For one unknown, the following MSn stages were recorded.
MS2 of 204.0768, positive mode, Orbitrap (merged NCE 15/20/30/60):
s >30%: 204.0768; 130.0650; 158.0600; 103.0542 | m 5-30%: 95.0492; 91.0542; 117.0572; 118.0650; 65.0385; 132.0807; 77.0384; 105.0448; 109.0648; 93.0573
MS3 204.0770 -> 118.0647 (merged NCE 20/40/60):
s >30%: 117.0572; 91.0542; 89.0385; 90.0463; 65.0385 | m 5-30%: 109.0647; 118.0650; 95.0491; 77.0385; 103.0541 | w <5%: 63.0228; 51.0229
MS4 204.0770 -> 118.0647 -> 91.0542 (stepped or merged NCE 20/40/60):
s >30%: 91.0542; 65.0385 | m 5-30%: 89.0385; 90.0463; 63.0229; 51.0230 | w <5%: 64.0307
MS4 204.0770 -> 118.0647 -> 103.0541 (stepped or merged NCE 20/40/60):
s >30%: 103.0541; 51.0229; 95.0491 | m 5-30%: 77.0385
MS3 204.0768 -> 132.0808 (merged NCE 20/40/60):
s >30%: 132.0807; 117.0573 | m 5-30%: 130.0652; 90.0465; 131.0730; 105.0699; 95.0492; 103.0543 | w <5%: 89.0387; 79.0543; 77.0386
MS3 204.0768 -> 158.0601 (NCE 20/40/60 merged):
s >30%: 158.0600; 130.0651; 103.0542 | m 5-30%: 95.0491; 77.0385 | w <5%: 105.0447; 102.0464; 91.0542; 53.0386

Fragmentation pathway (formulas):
C10H10N3O2+ -(H2N2O)-> C10H8NO+
adduct	[M+H]+
formula	C10H9N3O2
smiles	Cc1cccc(-n2cc(C(=O)O)nn2)c1
